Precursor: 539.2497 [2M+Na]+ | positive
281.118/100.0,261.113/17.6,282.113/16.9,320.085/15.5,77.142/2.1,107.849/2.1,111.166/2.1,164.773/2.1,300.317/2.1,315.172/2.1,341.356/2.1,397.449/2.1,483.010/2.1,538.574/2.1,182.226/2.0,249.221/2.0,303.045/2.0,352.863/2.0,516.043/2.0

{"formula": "C11H16F2N4O", "fragments": "281.118 C11H16F2N4NaO+", "instrument": "Bruker timsTOF Pro 2", "collision_energy": "stepped 20/40/60 eV", "ccs": "223.2"}
